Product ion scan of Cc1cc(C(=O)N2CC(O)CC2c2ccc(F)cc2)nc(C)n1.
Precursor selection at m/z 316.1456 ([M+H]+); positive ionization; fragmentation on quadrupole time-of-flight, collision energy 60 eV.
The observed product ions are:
68.050 5 C4H6N+
80.050 9
81.058 4
84.045 3 C4H6NO+
107.061 25
108.069 58
109.046 5 C7H6F+
109.077 100
115.055 8
125.072 4
127.055 11 C10H7+
133.046 4 C9H6F+
145.045 6 C10H6F+
146.053 29 C10H7F+
148.088 6
162.072 19 C10H9FN+
Ion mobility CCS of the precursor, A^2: 171.8
